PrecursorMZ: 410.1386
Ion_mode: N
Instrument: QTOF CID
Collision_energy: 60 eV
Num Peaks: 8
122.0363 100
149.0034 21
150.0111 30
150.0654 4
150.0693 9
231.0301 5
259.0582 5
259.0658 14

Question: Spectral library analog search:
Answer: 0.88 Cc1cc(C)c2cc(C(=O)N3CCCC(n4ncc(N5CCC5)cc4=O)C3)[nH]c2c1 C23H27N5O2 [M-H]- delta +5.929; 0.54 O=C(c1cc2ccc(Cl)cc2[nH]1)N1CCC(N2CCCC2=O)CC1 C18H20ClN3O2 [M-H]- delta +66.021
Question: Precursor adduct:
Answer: [M-H]-
Question: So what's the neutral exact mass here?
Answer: 411.1462
Question: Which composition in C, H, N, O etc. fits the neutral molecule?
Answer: C21H22ClN5O2
Question: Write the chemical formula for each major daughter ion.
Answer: 259.0658 C14H12ClN2O-; 150.0654 C7H8N3O-; 150.0111 C8H5ClN-; 149.0034 C8H4ClN-; 122.0363 C5H4N3O-
Question: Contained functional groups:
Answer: amide; benzene ring; indole; piperidine; aryl chloride
Question: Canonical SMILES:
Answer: O=C(c1cc2ccc(Cl)cc2[nH]1)N1CCCC(n2ncc(N3CCC3)cc2=O)C1
